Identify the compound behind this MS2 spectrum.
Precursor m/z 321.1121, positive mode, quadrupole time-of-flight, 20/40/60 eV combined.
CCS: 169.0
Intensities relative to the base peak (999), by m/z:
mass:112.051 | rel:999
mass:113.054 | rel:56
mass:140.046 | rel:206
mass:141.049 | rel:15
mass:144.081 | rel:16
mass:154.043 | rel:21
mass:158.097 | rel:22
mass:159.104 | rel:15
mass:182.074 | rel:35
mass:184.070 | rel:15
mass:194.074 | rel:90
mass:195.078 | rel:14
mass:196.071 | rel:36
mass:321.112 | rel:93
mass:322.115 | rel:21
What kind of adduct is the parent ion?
[M+H]+
Neutral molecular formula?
C15H17ClN4O2
Give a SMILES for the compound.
Cc1ccc(Cl)c2c1CCCN2C(=O)Cn1ncn(C)c1=O
